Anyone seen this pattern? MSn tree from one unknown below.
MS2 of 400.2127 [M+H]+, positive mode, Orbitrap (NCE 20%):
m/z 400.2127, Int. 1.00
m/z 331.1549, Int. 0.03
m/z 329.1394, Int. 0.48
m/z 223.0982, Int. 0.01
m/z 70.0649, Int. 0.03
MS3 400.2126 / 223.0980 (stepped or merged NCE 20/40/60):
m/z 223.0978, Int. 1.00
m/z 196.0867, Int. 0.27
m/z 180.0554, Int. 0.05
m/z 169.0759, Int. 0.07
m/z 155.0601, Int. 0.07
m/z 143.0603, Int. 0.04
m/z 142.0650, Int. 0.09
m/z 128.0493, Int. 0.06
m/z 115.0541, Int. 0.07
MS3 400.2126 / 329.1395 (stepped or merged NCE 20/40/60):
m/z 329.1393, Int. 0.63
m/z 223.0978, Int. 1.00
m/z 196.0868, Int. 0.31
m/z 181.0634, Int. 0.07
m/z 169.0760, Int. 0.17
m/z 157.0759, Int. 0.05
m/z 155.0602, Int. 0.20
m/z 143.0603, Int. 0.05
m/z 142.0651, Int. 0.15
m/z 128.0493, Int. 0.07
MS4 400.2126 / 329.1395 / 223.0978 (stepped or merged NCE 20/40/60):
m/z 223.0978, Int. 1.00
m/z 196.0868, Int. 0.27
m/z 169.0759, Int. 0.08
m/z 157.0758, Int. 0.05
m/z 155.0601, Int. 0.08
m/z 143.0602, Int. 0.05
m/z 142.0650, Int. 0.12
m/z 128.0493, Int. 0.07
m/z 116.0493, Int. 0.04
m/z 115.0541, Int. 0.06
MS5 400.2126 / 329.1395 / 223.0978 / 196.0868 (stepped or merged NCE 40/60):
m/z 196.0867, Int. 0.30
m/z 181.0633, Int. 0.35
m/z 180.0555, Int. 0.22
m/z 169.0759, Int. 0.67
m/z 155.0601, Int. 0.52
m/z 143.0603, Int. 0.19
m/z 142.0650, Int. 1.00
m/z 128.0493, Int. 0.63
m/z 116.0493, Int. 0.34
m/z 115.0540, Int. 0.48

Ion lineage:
C24H26N5O+, minus C11H15NO gives C13H11N4+
C24H26N5O+, minus C4H9N gives C20H17N4O+, minus C7H6O gives C13H11N4+, minus CHN gives C12H10N3+
Formula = C24H25N5O
Smiles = c1(C)ccc(-n2ncc3c(=O)n(-c4ccc(CN5CCCC5)cc4)c(C)nc32)cc1
Name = 6-methyl-1-(4-methylphenyl)-5-[4-(1-pyrrolidinylmethyl)phenyl]-1,5-dihydro-4H-pyrazolo[3,4-d]pyrimidin-4-one
